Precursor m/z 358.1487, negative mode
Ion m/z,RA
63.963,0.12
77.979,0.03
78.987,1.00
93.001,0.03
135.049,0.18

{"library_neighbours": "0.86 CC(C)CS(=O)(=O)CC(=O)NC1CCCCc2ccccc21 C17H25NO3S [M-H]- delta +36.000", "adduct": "[M-H]-", "candidate_formulas": "C20H25NO3S (+1.3 ppm), C11H30N5O2PS2 (-5.2 ppm), C12H24ClF2N5O3 (+6.7 ppm); 62 CHNOPSFCl formulas within 10 ppm", "formula": "C20H25NO3S", "smiles": "CC(C)CS(=O)(=O)CC(=O)NC(C)(c1ccccc1)c1ccccc1", "instrument": "Bruker timsTOF Pro 2", "collision_energy": "40 eV", "ccs": "185.5"}
